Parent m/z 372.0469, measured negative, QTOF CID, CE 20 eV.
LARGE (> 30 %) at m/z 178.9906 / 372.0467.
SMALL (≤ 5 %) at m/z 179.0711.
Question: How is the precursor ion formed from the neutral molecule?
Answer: [M-H]-
Question: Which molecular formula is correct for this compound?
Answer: C19H16ClNO3S
Question: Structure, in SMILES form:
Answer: CSCc1cccc(NC(=O)c2cc(=O)c3cc(Cl)ccc3o2)c1C
